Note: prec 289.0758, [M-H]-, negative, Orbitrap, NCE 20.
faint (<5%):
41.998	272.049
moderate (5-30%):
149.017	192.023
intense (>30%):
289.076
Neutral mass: 290.0837
Composition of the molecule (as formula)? C13H14N4O2S
Label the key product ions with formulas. 192.023 C8H6N3OS-, 149.017 C7H5N2S-
What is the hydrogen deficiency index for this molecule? 9
Structure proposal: NC(=O)C1CCN(C(=O)c2cc(-c3cccs3)[nH]n2)C1
